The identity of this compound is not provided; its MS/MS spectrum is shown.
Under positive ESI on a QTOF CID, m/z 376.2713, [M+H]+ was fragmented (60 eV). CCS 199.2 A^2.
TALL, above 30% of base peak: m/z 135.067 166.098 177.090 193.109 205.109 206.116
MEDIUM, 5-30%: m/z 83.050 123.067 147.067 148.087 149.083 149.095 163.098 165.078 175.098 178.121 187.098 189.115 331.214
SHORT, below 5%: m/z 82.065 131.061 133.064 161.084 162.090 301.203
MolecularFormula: C20H33N5O2
Tentative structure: CN(C)CC1CC(O)CN1c1cc(NCC(C)(C)C2=CCOCC2)ncn1
